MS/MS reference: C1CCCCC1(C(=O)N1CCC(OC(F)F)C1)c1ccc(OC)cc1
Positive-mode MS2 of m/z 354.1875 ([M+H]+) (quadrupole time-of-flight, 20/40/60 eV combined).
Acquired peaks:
tall (>30%)	354.1883 [C19H26F2NO3+]; 121.0653 [C8H9O+]; 189.1281
medium (5-30%)	164.0523 [C6H8F2NO2+]; 246.1307 [C12H18F2NO2+]; 116.0512 [C5H7FNO+]; 81.0705 [C6H9+]
short (<5%)	286.1809; 109.0654; 218.1355 [C11H18F2NO+]; 91.0549 [C4H8FO+]; 147.0811; 178.1235; 96.0451; 88.0198 [C3H3FNO+]; 79.0549
